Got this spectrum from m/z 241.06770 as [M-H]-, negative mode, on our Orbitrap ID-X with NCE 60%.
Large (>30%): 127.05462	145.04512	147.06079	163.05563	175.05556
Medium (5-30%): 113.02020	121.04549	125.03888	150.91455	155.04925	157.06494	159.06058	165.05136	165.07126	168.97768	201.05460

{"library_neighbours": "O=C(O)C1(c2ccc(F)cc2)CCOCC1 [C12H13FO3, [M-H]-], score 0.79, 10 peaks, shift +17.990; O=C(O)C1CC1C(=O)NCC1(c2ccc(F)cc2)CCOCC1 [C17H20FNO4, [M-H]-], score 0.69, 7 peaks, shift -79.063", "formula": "C12H12F2O3", "fragments": "201.05460 C12H9O3-; 175.05556 C11H8FO-; 165.05136 C10H7F2-; 163.05563 C10H8FO-; 157.06494 C11H9O-; 147.06079 C10H8F-; 145.04512 C10H6F-; 113.02020 C6H3F2-", "smiles": "O=C(O)C1(c2ccc(F)cc2F)CCOCC1", "name": "4-(2,4-difluorophenyl)oxane-4-carboxylic acid"}
